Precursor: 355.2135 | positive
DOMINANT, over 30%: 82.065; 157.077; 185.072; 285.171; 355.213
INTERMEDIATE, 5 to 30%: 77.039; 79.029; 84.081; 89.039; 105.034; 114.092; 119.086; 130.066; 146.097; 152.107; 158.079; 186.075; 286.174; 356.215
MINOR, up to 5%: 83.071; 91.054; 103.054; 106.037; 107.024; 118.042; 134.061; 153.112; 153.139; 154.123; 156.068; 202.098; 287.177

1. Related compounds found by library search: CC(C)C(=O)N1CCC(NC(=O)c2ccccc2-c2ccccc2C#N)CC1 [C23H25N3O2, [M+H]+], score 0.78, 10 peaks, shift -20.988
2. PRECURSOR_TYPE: [M+H]+
3. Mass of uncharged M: 354.2056
4. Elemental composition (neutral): C20H26N4O2
5. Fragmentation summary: 285.171 C16H21N4O+; 185.072 C11H9N2O+; 157.077 C10H9N2+; 152.107 C9H14NO+; 105.034 C7H5O+; 84.081 C5H10N+; 82.065 C5H8N+; 79.029 C4H3N2+
6. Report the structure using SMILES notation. CC(C)C(=O)N1CCC(NC(=O)c2ccc(Cn3cccn3)cc2)CC1
7. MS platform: Bruker timsTOF Pro 2
8. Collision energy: 20/40/60 eV combined
9. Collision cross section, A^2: 179.0
